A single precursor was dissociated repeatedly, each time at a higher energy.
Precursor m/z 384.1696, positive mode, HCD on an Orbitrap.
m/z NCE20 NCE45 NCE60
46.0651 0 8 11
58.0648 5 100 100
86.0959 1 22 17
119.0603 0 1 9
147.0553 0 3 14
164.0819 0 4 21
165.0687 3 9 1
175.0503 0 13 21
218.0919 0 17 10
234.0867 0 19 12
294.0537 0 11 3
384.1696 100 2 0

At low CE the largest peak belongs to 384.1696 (C16H26N5O4S+); by high CE, 58.0648 (C3H8N+) is largest.
Q: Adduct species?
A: [M+H]+
Q: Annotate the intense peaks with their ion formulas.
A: 294.0537 C12H12N3O4S+; 175.0503 C9H7N2O2+; 147.0553 C8H7N2O+; 86.0959 C5H12N+; 58.0648 C3H8N+; 46.0651 C2H8N+
Q: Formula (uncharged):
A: C16H25N5O4S
Q: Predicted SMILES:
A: Cc1oc(-c2[nH]ncc2C(=O)N(C)C)cc1S(=O)(=O)NCCCN(C)C
Q: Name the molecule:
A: 5-(4-{[3-(DIMETHYLAMINO)PROPYL]SULFAMOYL}-5-METHYLFURAN-2-YL)-N,N-DIMETHYL-1H-PYRAZOLE-4-CARBOXAMIDE
